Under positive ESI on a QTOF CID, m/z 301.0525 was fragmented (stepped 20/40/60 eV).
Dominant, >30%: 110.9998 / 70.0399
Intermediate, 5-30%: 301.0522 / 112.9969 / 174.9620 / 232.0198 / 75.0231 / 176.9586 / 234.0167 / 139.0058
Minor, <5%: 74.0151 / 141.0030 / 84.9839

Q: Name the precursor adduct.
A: [M+H]+
Q: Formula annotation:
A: C11H13ClN4O2S
Q: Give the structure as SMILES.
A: CC(Cn1cncn1)NS(=O)(=O)c1ccc(Cl)cc1
